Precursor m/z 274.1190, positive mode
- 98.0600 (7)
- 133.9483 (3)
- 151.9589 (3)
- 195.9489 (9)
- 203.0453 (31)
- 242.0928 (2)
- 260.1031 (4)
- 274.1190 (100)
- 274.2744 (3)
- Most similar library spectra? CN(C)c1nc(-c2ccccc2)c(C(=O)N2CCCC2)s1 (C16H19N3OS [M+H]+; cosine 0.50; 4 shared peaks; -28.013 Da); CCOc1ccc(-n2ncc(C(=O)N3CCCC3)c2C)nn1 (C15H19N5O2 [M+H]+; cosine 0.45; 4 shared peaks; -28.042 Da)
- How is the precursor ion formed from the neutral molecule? [M+H]+
- Molecular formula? C14H15N3O3
- Substructure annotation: ester, amide, methoxy, benzene ring, pyrrolidine, pyrazole
- Propose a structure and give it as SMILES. COC(=O)c1n[nH]c2ccc(C(=O)N3CCCC3)cc12
- Which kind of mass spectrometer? Orbitrap ID-X
- CE: NCE 20
